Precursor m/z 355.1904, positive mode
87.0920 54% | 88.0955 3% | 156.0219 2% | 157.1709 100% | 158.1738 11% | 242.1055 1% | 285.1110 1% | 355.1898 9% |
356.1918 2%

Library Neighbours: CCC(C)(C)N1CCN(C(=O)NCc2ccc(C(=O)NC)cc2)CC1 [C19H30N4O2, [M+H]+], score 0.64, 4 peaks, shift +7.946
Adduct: [M+H]+
Formula: C17H27ClN4O2
Fragments: 157.1709 C9H21N2+, 87.0920 C4H11N2+
Smiles: CCC(C)(C)N1CCN(C(=O)NCc2cnc(OC)c(Cl)c2)CC1
Instrument: Bruker timsTOF Pro 2
Collision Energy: 20 eV
Ccs: 180.0
